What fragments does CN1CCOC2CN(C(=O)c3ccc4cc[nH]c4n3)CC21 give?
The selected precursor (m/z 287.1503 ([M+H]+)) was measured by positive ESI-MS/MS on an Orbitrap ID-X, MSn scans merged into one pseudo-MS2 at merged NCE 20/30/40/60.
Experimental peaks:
  [58.0651] 2
  [63.0229] 19
  [64.0181] 4
  [76.0756] 3
  [80.0494] 2
  [90.0338] 12
  [91.0541] 3
  [117.0446] 46
  [126.0912] 8
  [131.0854] 4
  [135.0552] 100
  [145.0396] 29
  [163.0501] 64
  [212.0819] 4
  [287.1502] 26
